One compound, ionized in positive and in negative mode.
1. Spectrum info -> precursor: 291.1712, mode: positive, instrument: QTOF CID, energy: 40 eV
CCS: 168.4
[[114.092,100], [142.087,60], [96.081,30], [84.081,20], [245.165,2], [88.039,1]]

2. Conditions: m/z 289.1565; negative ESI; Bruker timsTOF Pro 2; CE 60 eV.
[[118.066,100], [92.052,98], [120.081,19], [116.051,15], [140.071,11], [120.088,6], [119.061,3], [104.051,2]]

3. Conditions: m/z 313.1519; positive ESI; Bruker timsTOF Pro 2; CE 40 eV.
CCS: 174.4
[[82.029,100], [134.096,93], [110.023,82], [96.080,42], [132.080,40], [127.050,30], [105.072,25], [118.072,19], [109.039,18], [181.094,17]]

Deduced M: 290.1639 from 291.1712 as [M+H]+, 290.1638 from 289.1565 as [M-H]-, 290.1627 from 313.1519 as [M+Na]+.
1. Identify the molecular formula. C16H22N2O3
2. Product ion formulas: from the [M-H]- precursor, 140.071 C7H10NO2-; 120.081 C8H10N-; 118.066 C8H8N-; 116.051 C8H6N-; 92.052 C6H6N-
3. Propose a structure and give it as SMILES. CCN(C(=O)CN1CCCCC1C(=O)O)c1ccccc1
